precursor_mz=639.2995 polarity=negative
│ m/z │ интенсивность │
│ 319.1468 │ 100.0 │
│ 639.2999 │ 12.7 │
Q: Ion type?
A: [2M-H]-
Q: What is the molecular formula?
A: C17H21FN2O3
Q: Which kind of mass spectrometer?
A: Bruker timsTOF Pro 2
Q: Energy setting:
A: 20 eV
Q: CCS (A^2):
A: 241.4
